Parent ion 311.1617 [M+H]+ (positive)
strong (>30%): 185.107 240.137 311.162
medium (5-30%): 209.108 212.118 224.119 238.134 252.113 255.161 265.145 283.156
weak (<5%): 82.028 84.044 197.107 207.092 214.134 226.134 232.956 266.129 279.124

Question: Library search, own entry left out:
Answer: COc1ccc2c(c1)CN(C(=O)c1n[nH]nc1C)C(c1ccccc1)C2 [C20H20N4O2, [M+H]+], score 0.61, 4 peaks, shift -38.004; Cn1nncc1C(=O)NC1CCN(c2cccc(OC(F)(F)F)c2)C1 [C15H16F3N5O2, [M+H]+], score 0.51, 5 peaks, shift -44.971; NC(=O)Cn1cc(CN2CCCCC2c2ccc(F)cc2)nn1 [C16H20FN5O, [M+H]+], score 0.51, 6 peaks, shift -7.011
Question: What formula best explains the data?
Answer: C16H18N6O
Question: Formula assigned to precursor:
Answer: C16H19N6O+
Question: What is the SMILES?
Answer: Cn1cc(-c2ccc(CCNC(=O)c3cn(C)nn3)cc2)cn1
Question: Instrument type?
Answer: Orbitrap ID-X
Question: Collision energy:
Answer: NCE 15
